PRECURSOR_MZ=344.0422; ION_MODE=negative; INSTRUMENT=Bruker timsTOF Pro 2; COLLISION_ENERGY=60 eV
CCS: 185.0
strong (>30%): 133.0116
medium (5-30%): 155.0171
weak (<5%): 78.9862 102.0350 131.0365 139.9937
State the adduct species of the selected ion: [M-H]-
Neutral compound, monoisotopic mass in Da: 345.0493
Which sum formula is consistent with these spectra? C17H15NO3S2
Main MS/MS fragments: 155.0171 C7H7O2S-; 139.9937 C6H4O2S-; 133.0116 C8H5S-
What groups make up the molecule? amide, sulfone, benzene ring, thiophene
Give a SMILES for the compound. CS(=O)(=O)c1ccc(CNC(=O)c2csc3ccccc23)cc1
